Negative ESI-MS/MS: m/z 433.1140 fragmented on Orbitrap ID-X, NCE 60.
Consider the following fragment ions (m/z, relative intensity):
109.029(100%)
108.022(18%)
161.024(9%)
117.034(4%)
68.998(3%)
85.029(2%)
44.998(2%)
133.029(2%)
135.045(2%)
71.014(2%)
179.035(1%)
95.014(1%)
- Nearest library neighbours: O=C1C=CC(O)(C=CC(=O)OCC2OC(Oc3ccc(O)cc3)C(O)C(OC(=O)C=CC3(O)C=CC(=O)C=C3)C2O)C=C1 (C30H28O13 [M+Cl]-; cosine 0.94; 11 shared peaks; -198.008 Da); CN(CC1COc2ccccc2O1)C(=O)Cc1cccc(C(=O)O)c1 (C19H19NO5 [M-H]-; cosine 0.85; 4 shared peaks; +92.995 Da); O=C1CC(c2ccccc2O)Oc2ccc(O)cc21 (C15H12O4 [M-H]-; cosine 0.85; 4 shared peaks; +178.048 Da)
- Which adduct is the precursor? [M-H]-
- Possible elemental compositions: C21H22O10 (0.0 ppm), C14H28ClN2O9P (-1.9 ppm), C18H20ClFN8S (+2.0 ppm), C18H14F4N8O (-3.2 ppm); 134 CHNOPSFCl formulas within 5 ppm
- Which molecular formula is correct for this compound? C21H22O10
- Exercise: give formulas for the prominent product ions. 161.024 C9H5O3-, 117.034 C8H5O-, 109.029 C6H5O2-, 108.022 C6H4O2-
- What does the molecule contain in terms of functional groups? ester; ketone; phenol; alcohol; glycoside; benzene ring
- Name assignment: Robustaside D
- Structure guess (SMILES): O=C1C=CC(O)(C=CC(=O)OCC2OC(Oc3ccc(O)cc3)C(O)C(O)C2O)C=C1
- Genus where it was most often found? Grevillea
